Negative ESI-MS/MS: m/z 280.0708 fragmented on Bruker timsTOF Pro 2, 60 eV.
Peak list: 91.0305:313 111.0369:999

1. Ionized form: [M-H]-
2. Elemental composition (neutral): C13H10F3N3O
3. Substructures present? urea; benzene ring; pyridine; aryl fluoride
4. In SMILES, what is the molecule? O=C(NCc1cc(F)ccc1F)Nc1ccncc1F
